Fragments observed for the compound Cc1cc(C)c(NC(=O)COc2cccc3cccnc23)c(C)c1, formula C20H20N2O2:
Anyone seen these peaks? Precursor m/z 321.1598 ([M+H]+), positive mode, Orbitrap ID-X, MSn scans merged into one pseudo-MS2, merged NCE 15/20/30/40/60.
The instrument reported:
51.0229|5,75.0228|7,77.0384|5 "C6H5+",95.0490|3,119.0490|3,
128.0493|55 "C9H6N+",129.0446|9,130.0650|3 "C9H8N+",146.0599|11 "C9H8NO+",158.0599|100 "C10H8NO+",
186.0549|54 "C11H8NO2+",321.1597|9 "C20H21N2O2+"
